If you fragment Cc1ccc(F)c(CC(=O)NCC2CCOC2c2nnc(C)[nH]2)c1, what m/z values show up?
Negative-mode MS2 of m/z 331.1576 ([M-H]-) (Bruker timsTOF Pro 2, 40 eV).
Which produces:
[96.0562, 10] [C4H6N3-]
[122.0728, 8] [C6H8N3-]
[123.0613, 6] [C8H8F-]
[135.0804, 2] [C9H11O-]
[151.0988, 7] [C7H11N4-]
[181.1093, 100] [C8H13N4O-]
